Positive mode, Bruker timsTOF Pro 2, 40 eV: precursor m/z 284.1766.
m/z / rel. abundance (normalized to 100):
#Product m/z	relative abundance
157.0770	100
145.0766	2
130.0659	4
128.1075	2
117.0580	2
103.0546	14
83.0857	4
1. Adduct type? [M+H]+
2. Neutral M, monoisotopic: 283.1685
3. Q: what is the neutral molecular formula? C17H21N3O
4. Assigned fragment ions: 157.0770 C10H9N2+; 83.0857 C6H11+
5. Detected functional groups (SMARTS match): amide; benzene ring; imidazole
6. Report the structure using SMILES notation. O=C(CC1CCCC1)NCc1ncc(-c2ccccc2)[nH]1
7. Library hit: 2-cyclopentyl-N-[(5-phenyl-1H-imidazol-2-yl)methyl]acetamide
